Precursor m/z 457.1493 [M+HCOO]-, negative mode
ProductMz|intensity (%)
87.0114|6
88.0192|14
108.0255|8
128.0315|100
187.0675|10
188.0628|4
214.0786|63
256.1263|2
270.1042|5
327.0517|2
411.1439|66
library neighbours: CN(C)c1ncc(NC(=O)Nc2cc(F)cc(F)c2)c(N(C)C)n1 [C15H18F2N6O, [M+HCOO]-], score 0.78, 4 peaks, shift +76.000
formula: C22H19F3N4O
groups: amide; benzene ring; piperidine; pyrimidine; aryl fluoride
smiles: O=C(Nc1cc(F)cc(F)c1)C1CCCN(c2ccnc(-c3ccc(F)cc3)n2)C1
instrument: Orbitrap ID-X, MSn scans merged into one pseudo-MS2
collision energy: stepped or merged NCE 20/30/40/60
